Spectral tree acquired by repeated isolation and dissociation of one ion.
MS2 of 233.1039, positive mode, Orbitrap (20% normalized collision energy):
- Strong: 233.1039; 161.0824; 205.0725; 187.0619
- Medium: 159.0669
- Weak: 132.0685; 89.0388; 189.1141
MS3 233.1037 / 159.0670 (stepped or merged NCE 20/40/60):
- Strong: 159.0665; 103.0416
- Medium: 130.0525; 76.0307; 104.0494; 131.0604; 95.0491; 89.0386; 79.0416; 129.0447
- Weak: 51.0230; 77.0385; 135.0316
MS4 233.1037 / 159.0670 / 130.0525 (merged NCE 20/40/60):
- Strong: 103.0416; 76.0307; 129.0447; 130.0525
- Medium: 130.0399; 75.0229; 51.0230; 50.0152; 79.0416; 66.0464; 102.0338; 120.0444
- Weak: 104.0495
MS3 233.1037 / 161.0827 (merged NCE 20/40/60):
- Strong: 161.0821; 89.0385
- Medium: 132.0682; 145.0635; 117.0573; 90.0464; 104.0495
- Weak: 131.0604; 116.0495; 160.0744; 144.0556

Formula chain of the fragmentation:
C11H13N4O2+, minus C3H6O2 gives C8H7N4+, minus HN2 gives C8H6N2+
C11H13N4O2+, minus C3H4O2 gives C8H9N4+
adduct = [M+H]+
formula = C11H12N4O2
class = Benzodiazines
name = todralazine
smiles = CCOC(=O)NNc1nncc2ccccc12
